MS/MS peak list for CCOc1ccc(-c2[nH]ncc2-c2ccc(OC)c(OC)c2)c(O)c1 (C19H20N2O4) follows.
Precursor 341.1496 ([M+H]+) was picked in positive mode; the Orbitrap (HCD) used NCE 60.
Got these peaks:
strong (>30%): 297.088 325.119 269.093
medium (5-30%): 280.085 251.080 297.124 227.082 279.077
